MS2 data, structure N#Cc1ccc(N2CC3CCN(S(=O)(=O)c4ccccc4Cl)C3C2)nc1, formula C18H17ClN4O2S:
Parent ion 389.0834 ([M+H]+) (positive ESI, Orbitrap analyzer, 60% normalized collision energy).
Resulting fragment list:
67.0416  0.068; 68.0495  0.072
80.0497  0.040; 82.0652  1.000
83.0732  0.043; 94.0653  0.145
95.0731  0.301; 132.0561  0.209
139.0062  0.103; 144.0561  0.152
170.0721  0.133; 171.0797  0.101
174.9624  0.070; 182.0722  0.140
184.0879  0.050; 198.1030  0.039
